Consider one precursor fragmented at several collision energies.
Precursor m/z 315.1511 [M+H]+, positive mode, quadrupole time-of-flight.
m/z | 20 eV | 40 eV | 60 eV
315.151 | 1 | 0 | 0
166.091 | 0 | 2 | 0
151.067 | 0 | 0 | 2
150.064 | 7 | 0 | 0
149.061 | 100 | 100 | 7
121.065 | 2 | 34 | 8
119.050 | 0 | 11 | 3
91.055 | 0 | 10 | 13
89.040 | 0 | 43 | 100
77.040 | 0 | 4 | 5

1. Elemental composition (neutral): C18H19FN2O2
2. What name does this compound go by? 6-fluoro-1-[3-(methoxymethyl)benzoyl]-4-methyl-1,2,3,4-tetrahydroquinoxaline
3. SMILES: COCc1cccc(C(=O)N2CCN(C)c3cc(F)ccc32)c1
